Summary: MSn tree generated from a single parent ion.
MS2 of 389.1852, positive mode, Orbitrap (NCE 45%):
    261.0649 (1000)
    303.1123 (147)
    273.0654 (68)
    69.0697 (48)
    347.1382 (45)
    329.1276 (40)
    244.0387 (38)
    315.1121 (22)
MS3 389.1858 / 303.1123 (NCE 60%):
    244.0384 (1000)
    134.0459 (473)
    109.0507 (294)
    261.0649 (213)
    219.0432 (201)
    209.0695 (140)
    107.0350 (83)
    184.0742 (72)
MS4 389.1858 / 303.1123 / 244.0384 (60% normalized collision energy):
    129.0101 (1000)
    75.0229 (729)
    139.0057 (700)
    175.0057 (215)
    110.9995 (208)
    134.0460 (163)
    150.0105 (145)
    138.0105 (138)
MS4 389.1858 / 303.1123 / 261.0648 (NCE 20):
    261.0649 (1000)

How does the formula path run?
C19H26ClN6O+, minus C5H10O gives C14H16ClN6+, minus C3H9N gives C11H7ClN5+
C19H26ClN6O+, minus C5H10O gives C14H16ClN6+, minus C3H6 gives C11H10ClN6+
How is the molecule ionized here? [M+H]+
What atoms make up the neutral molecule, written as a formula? C19H25ClN6O
Elucidated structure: CC(C)C(CO)Nc1nc(Nc2cccc(Cl)c2)c2ncn(C(C)C)c2n1
Best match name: purvalanol A
